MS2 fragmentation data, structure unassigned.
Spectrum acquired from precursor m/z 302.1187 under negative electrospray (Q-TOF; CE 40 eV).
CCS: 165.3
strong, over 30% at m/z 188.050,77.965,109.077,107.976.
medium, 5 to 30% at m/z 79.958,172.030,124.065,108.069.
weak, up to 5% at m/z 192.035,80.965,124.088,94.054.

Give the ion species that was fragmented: [M-H]-. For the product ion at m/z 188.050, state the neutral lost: C6H10O2. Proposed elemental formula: C12H21N3O4S. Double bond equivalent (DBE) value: 4. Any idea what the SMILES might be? c1(S(=O)(=O)NCC(C(=O)O)C(C)C)c[nH]c(C(C)C)n1. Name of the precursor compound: 3-methyl-2-{[2-(propan-2-yl)-1H-imidazole-4-sulfonamido]methyl}butanoic acid.
